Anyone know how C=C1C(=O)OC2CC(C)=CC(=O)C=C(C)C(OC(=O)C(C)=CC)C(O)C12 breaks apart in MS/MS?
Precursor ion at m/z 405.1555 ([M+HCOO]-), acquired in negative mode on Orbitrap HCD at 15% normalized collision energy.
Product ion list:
mass/charge:
44.9980, 99.0451, 108.0216, 113.0245, 135.0815, 179.0711, 181.0870, 197.0966, 215.1071, 233.1176, 259.0963, 277.1069, 297.1480, 315.1582, 341.1366, 359.1475
Relative:
100, 92, 3, 6, 6, 8, 3, 11, 36, 5, 24, 4, 4, 8, 3, 26
ion:
CHO2-, C5H7O2-, -, -, -, -, -, C14H13O-, C14H15O2-, C14H17O3-, C15H15O4-, C15H17O5-, C19H21O3-, C19H23O4-, -, C20H23O6-
